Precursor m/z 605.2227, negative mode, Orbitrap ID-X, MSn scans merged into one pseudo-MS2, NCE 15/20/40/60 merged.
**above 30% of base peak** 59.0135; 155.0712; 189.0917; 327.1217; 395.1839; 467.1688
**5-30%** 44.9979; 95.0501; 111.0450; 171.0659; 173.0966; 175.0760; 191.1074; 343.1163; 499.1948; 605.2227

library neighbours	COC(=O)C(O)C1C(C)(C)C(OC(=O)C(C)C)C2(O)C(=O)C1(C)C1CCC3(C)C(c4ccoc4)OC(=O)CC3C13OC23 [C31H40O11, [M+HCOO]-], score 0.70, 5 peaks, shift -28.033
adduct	[M+HCOO]-
neutral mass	560.2258
formula	C29H36O11
diagnostic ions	59.0135 = acetate or sugar cross-ring ion
smiles	COC(=O)C(O)C1C(C)(C)C(OC(C)=O)C2(O)C(=O)C1(C)C1CCC3(C)C(c4ccoc4)OC(=O)CC3C13OC23
